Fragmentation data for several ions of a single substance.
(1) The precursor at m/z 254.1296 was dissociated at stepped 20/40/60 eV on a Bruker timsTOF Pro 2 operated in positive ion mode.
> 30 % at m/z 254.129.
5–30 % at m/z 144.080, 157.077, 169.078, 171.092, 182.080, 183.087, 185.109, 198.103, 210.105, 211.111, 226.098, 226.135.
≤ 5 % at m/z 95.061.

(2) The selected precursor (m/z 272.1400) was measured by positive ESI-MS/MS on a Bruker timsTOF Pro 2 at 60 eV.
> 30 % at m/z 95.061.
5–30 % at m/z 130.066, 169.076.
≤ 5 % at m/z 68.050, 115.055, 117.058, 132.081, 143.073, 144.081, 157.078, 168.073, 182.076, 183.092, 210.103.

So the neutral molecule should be 271.1329 from 254.1296 as [M+H-H2O]+; 271.1327 from 272.1400 as [M+H]+.
- Predicted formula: C15H17N3O2
- Top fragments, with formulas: from the [M+H-H2O]+ precursor, 226.135 C14H16N3+, 226.098 C13H12N3O+, 210.105 C13H12N3+, 198.103 C12H12N3+, 169.078 C11H9N2+
- Propose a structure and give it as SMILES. C1CCc2c(C(=O)O)cccc2N1Cc1ccn(C)n1
